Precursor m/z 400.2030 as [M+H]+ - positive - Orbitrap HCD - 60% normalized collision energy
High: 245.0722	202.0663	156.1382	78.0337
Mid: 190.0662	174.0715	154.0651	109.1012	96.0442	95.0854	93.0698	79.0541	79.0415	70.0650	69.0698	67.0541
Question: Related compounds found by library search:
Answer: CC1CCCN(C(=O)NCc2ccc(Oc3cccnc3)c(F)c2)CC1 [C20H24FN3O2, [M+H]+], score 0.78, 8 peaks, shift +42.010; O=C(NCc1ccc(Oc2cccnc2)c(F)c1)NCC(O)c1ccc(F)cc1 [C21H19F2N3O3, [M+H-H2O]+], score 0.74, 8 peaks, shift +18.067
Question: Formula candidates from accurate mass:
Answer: C22H26FN3O3 (-0.2 ppm), C16H34ClN3O4S (-0.3 ppm), C19H30ClF4NO (+1.3 ppm), C24H30ClNO2 (-2.0 ppm), C15H31F2N5OS2 (+4.8 ppm); 40 CHNOPSFCl formulas within 5 ppm
Question: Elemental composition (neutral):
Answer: C22H26FN3O3
Question: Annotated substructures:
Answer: urea; benzene ring; pyridine; pyrrolidine; aryl fluoride
Question: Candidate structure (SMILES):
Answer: O=C(NCc1ccc(Oc2cccnc2)c(F)c1)N1CCC(C2CCOCC2)C1
